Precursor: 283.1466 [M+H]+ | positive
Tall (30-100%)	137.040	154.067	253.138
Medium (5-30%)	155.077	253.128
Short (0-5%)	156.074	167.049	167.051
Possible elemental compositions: C13H24ClFO3 (-1.7 ppm), C7H19FN8OS (+2.4 ppm), C14H19FN2O3 (+4.8 ppm), C11H24Cl2N4 (+5.4 ppm), C22H18 (-5.4 ppm); 24 CHNOPSFCl formulas within 10 ppm. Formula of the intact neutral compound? C14H19FN2O3. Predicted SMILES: CC(C)CNC(=O)NCc1cc(F)cc2c1OCOC2. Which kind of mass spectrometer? Bruker timsTOF Pro 2. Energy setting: 20 eV. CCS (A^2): 238.3.
